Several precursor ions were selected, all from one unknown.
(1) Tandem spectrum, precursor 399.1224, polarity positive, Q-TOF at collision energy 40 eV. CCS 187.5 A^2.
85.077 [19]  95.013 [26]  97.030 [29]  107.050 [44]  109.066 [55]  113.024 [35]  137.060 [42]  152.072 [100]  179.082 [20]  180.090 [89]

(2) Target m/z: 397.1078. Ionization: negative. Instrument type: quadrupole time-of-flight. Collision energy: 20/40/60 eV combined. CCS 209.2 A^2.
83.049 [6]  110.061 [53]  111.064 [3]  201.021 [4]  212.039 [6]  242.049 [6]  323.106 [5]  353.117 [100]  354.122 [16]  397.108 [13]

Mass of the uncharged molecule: 398.1151 from 399.1224 as [M+H]+; 398.1151 from 397.1078 as [M-H]-.
What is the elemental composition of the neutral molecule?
C17H22N2O7S
Product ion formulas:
from the [M+H]+ precursor, 180.090 C9H12N2O2+; 152.072 C8H10NO2+; 137.060 C8H9O2+; 109.066 C7H9O+; 107.050 C7H7O+
Inferred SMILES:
COc1ccc(OC)c(S(=O)(=O)N2CCN(C(=O)C3(C(=O)O)CC3)CC2)c1
